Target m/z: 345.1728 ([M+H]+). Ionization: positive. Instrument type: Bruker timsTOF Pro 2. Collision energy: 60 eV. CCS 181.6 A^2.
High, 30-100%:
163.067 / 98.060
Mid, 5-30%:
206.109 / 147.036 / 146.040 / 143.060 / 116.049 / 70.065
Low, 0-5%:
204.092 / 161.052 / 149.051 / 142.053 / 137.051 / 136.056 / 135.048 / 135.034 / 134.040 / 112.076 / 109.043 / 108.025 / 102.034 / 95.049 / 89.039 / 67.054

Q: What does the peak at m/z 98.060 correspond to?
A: C5H8NO+
Q: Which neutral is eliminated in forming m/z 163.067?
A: C9H14N2O2
Q: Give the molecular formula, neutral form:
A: C18H21FN4O2
Q: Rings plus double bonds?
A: 10
Q: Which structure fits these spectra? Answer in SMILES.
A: N#Cc1ccc(N2CCN(C(=O)CC3CCCC(=O)N3)CC2)c(F)c1
